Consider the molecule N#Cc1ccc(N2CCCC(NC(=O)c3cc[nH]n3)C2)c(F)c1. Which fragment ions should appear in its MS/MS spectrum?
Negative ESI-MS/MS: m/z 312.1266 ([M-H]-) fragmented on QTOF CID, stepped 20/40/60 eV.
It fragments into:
67.0305/5.1(C3H3N2-) 92.0259/2.5(C4H2N3-) 110.0368/6.1(C4H4N3O-) 115.0301/6.9(C7H3N2-) 135.0369/65.8(C7H4FN2-) 176.0833/11.5(C9H10N3O-) 209.0465/2.2 244.0898/3.3(C13H11FN3O-) 292.1207/6.7(C16H14N5O-) 312.1273/100.0(C16H15FN5O-)
CCS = 177.8
